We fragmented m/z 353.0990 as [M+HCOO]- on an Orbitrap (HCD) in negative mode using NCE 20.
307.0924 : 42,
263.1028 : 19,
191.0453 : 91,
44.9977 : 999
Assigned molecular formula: C14H16N2O6
Putative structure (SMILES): COc1c2n(cc(C(=O)O)c1=O)CC1OCCC(C)N1C2=O
